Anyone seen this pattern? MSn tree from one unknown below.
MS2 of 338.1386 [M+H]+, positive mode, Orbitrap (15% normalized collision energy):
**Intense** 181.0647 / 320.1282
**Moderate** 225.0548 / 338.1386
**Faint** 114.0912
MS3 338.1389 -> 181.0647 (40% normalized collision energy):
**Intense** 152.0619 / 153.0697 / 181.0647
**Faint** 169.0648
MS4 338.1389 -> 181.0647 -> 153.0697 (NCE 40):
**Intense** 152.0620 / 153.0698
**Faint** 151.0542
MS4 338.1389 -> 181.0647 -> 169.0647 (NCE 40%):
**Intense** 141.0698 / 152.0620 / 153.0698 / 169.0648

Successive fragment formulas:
C20H20NO4+ -(C7H11NO3)-> C13H9O+ -(CO)-> C12H9+
C20H20NO4+ -(C7H11NO3)-> C13H9O+ -(C)-> C12H9O+
Question: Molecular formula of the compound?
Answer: C20H19NO4
Question: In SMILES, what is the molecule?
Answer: c1(C(=O)O)ccccc1-c1ccccc1C(=O)NC1CC2CCC1O2
